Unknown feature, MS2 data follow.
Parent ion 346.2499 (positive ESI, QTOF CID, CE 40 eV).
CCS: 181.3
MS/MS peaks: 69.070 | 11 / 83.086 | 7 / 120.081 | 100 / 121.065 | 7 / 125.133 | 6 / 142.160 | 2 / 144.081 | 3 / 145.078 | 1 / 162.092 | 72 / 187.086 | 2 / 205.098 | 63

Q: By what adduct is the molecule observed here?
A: [M+H]+
Q: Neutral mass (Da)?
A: 345.2416
Q: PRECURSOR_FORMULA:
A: C20H32N3O2+
Q: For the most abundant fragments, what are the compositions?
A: 205.098 C11H13N2O2+, 162.092 C10H12NO+, 120.081 C8H10N+, 83.086 C6H11+, 69.070 C5H9+
Q: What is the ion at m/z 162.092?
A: C10H12NO+
Q: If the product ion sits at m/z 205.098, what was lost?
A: C9H19N
Q: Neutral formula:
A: C20H31N3O2
Q: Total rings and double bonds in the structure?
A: 7
Q: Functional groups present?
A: amide, urea, benzene ring
Q: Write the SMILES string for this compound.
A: CC(=O)Nc1ccc(CCNC(=O)NC2CCC(C)(C)CC2C)cc1
